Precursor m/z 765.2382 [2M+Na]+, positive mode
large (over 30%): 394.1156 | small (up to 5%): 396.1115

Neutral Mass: 371.1261
Formula: C17H18ClN7O
Fragments: 394.1156 C17H18ClN7NaO+
Rdbe: 12
Instrument: Bruker timsTOF Pro 2
Collision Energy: 20 eV
Ccs: 282.1
